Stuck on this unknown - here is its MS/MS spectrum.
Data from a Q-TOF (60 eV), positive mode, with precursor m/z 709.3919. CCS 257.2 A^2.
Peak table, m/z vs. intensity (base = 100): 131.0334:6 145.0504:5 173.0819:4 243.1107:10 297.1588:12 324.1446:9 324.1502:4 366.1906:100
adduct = [2M+Na]+
neutral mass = 343.2008
precursor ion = C36H50N10NaO4+
fragments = 366.1906 C18H25N5NaO2+; 243.1107 C12H16N2NaO2+; 173.0819 C9H9N4+; 145.0504 C7H5N4+
formula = C18H25N5O2
rdbe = 9
groups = amide; pyridine; piperidine
smiles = CCCOc1nc(C)ccc1C(=O)N1CCCC(Cn2ccnn2)C1
name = 6-methyl-2-propoxy-3-{3-[(1H-1,2,3-triazol-1-yl)methyl]piperidine-1-carbonyl}pyridine
